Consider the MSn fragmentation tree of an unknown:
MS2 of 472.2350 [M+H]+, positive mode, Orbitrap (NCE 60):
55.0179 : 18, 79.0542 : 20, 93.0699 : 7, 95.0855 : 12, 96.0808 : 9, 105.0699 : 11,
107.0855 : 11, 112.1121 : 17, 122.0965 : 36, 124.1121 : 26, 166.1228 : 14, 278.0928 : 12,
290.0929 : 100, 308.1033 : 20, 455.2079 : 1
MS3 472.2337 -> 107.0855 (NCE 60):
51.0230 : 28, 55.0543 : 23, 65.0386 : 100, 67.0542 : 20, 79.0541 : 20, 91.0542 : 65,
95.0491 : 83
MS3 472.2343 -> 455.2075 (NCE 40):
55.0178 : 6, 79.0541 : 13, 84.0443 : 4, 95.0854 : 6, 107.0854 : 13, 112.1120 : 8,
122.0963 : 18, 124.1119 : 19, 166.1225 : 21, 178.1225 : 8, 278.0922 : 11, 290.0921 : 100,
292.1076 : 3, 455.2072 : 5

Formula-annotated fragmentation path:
C27H30N5O3+ -(C19H19N5O3)-> C8H11+
C27H30N5O3+ -(H3N)-> C27H27N4O3+
1. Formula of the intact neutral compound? C27H29N5O3
2. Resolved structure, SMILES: C(=O)(C=C)N1CCC(C2CCNc3c(C(N)=O)c(-c4ccc(Oc5ccccc5)cc4)nn32)CC1
3. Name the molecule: Zanubrutinib
